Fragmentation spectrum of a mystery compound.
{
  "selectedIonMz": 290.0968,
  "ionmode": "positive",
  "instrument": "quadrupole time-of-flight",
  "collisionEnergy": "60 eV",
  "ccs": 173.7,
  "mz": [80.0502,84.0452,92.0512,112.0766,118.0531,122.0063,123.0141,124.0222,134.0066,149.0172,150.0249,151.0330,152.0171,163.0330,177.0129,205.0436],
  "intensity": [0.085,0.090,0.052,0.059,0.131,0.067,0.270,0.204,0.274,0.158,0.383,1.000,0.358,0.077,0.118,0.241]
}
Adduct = [M+H]+
Neutral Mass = 289.0885
Precursor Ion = C14H16N3O2S+
Fragments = 205.0436 C10H9N2OS+, 177.0129 C8H5N2OS+, 151.0330 C7H7N2S+, 150.0249 C7H6N2S+, 149.0172 C7H5N2S+, 134.0066 C7H4NS+, 84.0452 C4H6NO+, 80.0502 C5H6N+
Formula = C14H15N3O2S
Rdbe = 9
Groups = amide, lactam, benzene ring, thiazole
Smiles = CCN1CC(C(=O)Nc2ccc3scnc3c2)CC1=O
